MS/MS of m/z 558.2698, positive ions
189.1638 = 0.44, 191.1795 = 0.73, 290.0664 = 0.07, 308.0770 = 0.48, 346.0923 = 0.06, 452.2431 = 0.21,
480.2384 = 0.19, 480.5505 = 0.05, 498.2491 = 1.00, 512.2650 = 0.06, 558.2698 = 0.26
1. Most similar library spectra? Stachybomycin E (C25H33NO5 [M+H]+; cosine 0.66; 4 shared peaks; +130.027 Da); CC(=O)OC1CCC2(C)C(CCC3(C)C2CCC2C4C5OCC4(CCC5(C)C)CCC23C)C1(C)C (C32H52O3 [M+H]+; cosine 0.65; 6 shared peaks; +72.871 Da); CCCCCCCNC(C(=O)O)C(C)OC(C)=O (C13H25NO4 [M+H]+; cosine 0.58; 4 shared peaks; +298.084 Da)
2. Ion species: [M+H]+
3. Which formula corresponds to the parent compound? C30H39NO9
4. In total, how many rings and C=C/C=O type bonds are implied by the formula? 12
5. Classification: Amino acids, peptides, and analogues
6. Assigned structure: CC(=O)OC1CCC2(C)C(CCC(C)C23Cc2c(O)cc4c(c2O3)CN(C(CCC(=O)O)C(=O)O)C4=O)C1(C)C
7. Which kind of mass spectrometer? Orbitrap ID-X
8. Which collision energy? 20% (normalized)
